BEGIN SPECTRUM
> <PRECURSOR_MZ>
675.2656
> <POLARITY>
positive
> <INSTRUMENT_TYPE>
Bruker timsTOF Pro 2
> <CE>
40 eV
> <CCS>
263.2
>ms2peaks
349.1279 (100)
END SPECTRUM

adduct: [2M+Na]+
neutral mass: 326.1379
formula: C17H18N4O3
